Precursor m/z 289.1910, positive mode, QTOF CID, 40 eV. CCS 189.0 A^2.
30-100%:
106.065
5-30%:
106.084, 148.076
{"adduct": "[M+H]+", "formula": "C17H24N2O2", "smiles": "CC(=O)Nc1cccc(CN2CCC3(CCOCC3)C2)c1", "name": "N-[3-({8-oxa-2-azaspiro[4.5]decan-2-yl}methyl)phenyl]acetamide"}
